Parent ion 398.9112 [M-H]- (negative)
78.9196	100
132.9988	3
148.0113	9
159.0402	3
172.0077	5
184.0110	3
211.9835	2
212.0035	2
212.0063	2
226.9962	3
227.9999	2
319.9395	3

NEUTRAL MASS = 399.9187
FORMULA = C13H9BrN2O4S2
SMILES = CS(=O)(=O)c1ccc2nc(NC(=O)c3ccc(Br)o3)sc2c1
NAME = 5-bromo-N-(6-methanesulfonyl-1,3-benzothiazol-2-yl)furan-2-carboxamide
INSTRUMENT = Bruker timsTOF Pro 2
COLLISION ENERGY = 60 eV
CCS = 183.5
